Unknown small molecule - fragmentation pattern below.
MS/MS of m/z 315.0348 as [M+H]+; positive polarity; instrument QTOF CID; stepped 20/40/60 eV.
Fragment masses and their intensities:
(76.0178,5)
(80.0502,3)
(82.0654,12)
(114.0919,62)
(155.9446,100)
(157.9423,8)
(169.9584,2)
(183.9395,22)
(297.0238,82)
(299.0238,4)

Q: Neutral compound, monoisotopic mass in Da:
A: 314.0266
Q: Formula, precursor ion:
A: C12H16BrN2O3+
Q: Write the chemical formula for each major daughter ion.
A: 297.0238 C12H14BrN2O2+; 183.9395 C6H3BrNO+; 155.9446 C5H3BrN+; 114.0919 C6H12NO+; 82.0654 C5H8N+; 80.0502 C5H6N+; 76.0178 C5H2N+
Q: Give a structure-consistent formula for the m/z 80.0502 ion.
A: C5H6N+
Q: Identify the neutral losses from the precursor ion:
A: H2O (water) to 297.0238
Q: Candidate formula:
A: C12H15BrN2O3
Q: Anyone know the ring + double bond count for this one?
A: 6
Q: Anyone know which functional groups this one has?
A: amide, alcohol, methoxy, pyridine, pyrrolidine, aryl bromide
Q: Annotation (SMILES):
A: COC1CC(CO)N(C(=O)c2ncccc2Br)C1
